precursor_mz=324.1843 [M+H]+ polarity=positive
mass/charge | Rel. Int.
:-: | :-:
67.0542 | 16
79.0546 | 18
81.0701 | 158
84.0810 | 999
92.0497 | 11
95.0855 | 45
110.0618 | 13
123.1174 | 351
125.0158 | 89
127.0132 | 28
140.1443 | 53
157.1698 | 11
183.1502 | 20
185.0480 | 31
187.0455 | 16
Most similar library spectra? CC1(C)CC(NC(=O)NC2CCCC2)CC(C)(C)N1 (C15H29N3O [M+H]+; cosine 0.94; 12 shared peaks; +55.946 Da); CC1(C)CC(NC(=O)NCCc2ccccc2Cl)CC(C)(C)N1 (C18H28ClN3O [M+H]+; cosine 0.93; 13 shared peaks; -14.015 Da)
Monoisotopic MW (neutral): 323.1764
Which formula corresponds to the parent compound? C17H26ClN3O
What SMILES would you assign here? c1cccc(CNC(=O)NC2CC(C)(C)NC(C)(C)C2)c1Cl
Instrument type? Bruker timsTOF Pro 2
Which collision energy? 40 eV
CCS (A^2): 175.8
